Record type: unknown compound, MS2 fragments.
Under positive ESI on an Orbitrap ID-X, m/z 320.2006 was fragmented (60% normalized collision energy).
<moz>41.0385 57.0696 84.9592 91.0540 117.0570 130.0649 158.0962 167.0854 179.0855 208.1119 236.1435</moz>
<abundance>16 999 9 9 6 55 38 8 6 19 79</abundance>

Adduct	[M+H-H2O]+
Formula	C22H27NO2
Smiles	CC(C)(C)C(=O)N1CCCC1C(O)(c1ccccc1)c1ccccc1
